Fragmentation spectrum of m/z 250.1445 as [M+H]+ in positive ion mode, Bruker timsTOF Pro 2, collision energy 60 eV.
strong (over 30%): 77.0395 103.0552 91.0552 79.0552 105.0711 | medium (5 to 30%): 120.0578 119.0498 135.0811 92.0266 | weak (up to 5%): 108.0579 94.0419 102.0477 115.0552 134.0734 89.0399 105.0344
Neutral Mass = 249.1365
Precursor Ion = C14H20NO3+
Fragments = 105.0711 C8H9+; 103.0552 C8H7+; 91.0552 C7H7+; 79.0552 C6H7+; 77.0395 C6H5+
Diagnostic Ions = 91.0552 = benzyl/tropylium, 77.0395 = phenyl
Formula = C14H19NO3
Rdbe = 6
Groups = carboxylic acid; methoxy; tertiary amine; benzene ring; pyrrolidine
Smiles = COc1ccc(CCN2CCCC2C(=O)O)cc1
Name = 1-[2-(4-methoxyphenyl)ethyl]pyrrolidine-2-carboxylic acid
